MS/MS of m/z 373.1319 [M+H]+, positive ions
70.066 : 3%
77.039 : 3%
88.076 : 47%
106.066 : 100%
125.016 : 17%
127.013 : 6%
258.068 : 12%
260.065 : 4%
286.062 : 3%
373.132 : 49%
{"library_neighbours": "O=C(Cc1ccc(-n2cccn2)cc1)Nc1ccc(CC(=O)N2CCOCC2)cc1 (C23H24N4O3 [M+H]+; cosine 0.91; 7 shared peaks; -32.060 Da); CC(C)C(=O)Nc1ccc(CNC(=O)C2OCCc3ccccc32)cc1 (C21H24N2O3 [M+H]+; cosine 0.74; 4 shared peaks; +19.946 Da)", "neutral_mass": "372.1241", "candidate_formulas": "C20H21ClN2O3 (+1.5 ppm), C19H26Cl2O3 (-3.4 ppm), C15H21ClF4N2O2 (+5.0 ppm), C7H21Cl2F3N10 (-9.0 ppm); 114 CHNOPSFCl formulas within 10 ppm", "formula": "C20H21ClN2O3", "precursor_ion": "C20H22ClN2O3+", "fragments": "286.062 C16H13ClNO2+; 258.068 C15H13ClNO+; 125.016 C7H6Cl+; 106.066 C7H8N+; 88.076 C4H10NO+", "neutral_losses": "C4H9NO (morpholine) to 286.062", "smiles": "O=C(Cc1ccccc1Cl)Nc1ccc(CC(=O)N2CCOCC2)cc1", "instrument": "Bruker timsTOF Pro 2", "collision_energy": "20/40/60 eV combined", "ccs": "198.3"}
